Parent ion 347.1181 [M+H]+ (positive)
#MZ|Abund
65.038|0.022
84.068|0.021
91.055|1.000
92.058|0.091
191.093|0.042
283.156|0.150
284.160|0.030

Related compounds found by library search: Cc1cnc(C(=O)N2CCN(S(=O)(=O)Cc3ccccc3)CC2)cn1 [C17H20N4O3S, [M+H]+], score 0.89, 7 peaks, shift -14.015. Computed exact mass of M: 346.1100. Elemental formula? C16H18N4O3S. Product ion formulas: 191.093 C9H11N4O+, 91.055 C7H7+. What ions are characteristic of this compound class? 91.055 = benzyl/tropylium. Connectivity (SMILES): O=C(c1cnccn1)N1CCN(S(=O)(=O)Cc2ccccc2)CC1. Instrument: Bruker timsTOF Pro 2. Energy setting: 20/40/60 eV combined. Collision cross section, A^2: 174.6.
